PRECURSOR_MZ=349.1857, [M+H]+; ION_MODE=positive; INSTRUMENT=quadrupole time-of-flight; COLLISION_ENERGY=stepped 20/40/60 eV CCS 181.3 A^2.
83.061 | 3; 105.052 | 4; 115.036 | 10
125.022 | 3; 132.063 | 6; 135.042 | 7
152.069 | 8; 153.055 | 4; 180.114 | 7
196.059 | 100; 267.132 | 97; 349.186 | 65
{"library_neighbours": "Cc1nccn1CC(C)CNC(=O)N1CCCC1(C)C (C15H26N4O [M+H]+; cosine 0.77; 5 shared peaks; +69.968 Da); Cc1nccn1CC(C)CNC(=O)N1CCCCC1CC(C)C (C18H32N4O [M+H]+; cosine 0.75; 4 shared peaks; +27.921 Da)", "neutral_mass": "348.1773", "candidate_formulas": "C12H24F4N4O3 (-0.1 ppm), C15H23F3N4O2 (+3.2 ppm), C10H24ClF3N8 (+5.7 ppm), C21H21FN4 (+9.8 ppm); 41 CHNOPSFCl formulas within 10 ppm", "formula": "C15H23F3N4O2", "fragments": "267.132 C11H18F3N2O2+, 196.059 C7H9F3NO2+, 180.114 C9H14N3O+, 152.069 C6H9F3N+, 135.042 C6H6F3+, 132.063 C6H8F2N+, 115.036 C3H6F3O+, 105.052 C5H7F2+", "smiles": "CC(CNC(=O)N1CCC(O)(C(F)(F)F)CC1)Cn1ccnc1C"}
